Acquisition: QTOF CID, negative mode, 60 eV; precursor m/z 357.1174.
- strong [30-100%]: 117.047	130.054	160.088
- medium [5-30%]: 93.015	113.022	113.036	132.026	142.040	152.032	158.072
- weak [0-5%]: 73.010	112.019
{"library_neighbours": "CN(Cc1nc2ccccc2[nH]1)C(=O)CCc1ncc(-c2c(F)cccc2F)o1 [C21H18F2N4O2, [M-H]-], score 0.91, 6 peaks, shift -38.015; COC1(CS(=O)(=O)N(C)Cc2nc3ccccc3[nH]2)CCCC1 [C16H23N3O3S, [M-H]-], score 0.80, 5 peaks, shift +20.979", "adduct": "[M-H]-", "neutral_mass": "358.1241", "candidate_formulas": "C18H16F2N4O2 (+1.5 ppm), C13H16F6N4O (+5.2 ppm), C14H25Cl2FN2O3 (+5.7 ppm), C20H23ClN2S (-6.6 ppm); 93 CHNOPSFCl formulas within 10 ppm", "formula": "C18H16F2N4O2", "precursor_ion": "C18H15F2N4O2-", "fragments": "160.088 C9H10N3-, 152.032 C8H4F2N-, 142.040 C8H4N3-, 132.026 C8H3FN-, 130.054 C8H6N2-, 113.036 C4H5N2O2-, 113.022 C6H3F2-, 93.015 C6H2F-", "rdbe": "12", "smiles": "C(=O)(NCC(=O)N(C)Cc1nc2ccccc2[nH]1)c1cc(F)cc(F)c1"}
